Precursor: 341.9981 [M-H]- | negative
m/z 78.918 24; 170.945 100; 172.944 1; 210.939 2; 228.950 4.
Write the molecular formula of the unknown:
C13H14BrNO5
Key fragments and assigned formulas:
170.945 C6H4BrO-; 78.918 Br-
Peaks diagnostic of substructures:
78.918 = bromide
Q: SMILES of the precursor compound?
O=C(O)C1COCCN1C(=O)COc1cccc(Br)c1
Instrument:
Bruker timsTOF Pro 2
Collision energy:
40 eV
CCS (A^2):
170.5
